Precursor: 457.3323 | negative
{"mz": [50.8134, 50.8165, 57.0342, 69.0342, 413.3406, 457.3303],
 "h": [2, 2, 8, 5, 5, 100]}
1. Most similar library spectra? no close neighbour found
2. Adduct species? [M-H]-
3. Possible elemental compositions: C29H46O4 (-0.1 ppm), C19H44F2N6O4 (+0.8 ppm), C22H46N6O2S (-1.6 ppm), C20H40F2N10 (-2.1 ppm); 16 CHNOPSFCl formulas within 5 ppm
4. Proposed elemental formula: C29H46O4
5. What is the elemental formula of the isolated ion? C29H45O4-
6. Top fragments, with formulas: 413.3406 C28H45O2-, 69.0342 C4H5O-, 57.0342 C3H5O-
7. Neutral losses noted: CO2 (carbon dioxide) to 413.3406
8. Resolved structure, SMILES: CC(=O)C1CCC2(C(=O)O)CCC3(C)C(CCC4C5(C)CCC(O)C(C)(C)C5CCC43C)C12
9. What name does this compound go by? Platanic acid
10. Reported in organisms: Melaleuca ericifolia, Melaleuca leucadendra
11. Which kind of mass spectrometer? Orbitrap ID-X
12. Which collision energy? stepped or merged NCE 20/60
